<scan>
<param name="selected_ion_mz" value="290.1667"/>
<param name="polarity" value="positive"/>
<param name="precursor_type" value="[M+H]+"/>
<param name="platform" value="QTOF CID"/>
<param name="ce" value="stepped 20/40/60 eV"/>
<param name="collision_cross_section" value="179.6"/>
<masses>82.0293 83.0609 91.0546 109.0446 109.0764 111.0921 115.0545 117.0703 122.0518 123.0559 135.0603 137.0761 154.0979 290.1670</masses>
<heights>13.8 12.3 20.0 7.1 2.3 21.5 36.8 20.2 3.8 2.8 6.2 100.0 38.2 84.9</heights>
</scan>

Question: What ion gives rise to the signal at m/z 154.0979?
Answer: C7H12N3O+
Question: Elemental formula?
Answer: C16H20FN3O
Question: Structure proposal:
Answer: CCc1nn(C)cc1C(=O)NC(C)c1ccc(F)c(C)c1
